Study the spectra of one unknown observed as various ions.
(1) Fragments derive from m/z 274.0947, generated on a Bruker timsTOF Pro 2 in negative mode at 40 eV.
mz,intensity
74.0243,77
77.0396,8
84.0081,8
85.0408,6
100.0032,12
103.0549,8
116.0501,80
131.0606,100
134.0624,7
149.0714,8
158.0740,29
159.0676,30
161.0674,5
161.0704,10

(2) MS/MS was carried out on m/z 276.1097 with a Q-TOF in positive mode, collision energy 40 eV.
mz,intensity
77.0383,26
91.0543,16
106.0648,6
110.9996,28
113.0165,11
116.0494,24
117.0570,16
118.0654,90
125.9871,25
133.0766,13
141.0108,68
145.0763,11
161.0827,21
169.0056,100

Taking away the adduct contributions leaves 275.1020 from 274.0947 as [M-H]-, 275.1024 from 276.1097 as [M+H]+.
Predicted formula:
C12H13N5O3
Label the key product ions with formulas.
from the [M-H]- precursor, 159.0676 C8H7N4-, 158.0740 C9H8N3-, 100.0032 C3H2NO3-, 84.0081 C3H2NO2-, 74.0243 C2H4NO2-
Propose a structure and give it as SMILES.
Cc1ccccc1-c1nnn(CC(=O)NCC(=O)O)n1
What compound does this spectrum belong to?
2-{2-[5-(2-methylphenyl)-2H-1,2,3,4-tetrazol-2-yl]acetamido}acetic acid
